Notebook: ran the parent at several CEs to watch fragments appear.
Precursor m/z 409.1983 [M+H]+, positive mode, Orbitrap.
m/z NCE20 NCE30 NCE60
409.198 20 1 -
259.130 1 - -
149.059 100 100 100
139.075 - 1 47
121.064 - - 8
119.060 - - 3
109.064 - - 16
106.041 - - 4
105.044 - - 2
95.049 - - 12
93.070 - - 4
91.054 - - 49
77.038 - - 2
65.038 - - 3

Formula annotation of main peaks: 149.059 C9H9O2+, 109.064 C7H9O+, 91.054 C7H7+. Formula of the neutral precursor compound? C21H24N6O3. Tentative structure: COc1cc(C(=O)N2CCN(C(=O)c3nc4nc(C)cc(C)n4n3)CC2)ccc1C. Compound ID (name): 1-{5,7-dimethyl-[1,2,4]triazolo[1,5-a]pyrimidine-2-carbonyl}-4-(3-methoxy-4-methylbenzoyl)piperazine.
